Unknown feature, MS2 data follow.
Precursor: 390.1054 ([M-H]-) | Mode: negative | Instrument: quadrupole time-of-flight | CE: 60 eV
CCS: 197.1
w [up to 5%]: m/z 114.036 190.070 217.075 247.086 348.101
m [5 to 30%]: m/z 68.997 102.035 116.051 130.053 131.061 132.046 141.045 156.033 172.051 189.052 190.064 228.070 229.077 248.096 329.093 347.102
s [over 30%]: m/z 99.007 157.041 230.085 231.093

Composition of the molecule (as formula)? C19H16F3N3O3
SMILES: c1c(-c2nnco2)ccc(NC(=O)c2ccc(COCC(F)(F)F)cc2)c1C
